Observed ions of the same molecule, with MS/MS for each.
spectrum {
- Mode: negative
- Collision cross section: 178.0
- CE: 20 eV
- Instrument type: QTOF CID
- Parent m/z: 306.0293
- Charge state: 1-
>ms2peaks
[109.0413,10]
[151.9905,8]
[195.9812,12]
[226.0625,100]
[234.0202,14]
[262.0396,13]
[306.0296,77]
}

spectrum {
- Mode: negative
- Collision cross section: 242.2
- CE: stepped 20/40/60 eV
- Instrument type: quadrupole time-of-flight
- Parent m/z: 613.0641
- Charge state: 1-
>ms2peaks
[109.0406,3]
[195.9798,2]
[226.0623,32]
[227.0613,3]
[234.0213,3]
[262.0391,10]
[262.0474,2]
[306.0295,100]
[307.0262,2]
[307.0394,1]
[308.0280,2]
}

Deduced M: 307.0366 from 306.0293 as [M-H]-, 307.0357 from 613.0641 as [2M-H]-.
Question: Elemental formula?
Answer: C13H10ClN3O4
Question: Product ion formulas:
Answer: from the [M-H]- precursor, 262.0396 C12H9ClN3O2-; 226.0625 C12H8N3O2-; 195.9812 C8H3ClNO3-; 151.9905 C7H3ClNO-; 109.0413 C5H5N2O-
Question: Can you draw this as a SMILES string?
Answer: Cn1nc(C(=O)Nc2cc(Cl)cc(C(=O)O)c2)ccc1=O
Question: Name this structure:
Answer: 3-chloro-5-(1-methyl-6-oxo-1,6-dihydropyridazine-3-amido)benzoic acid
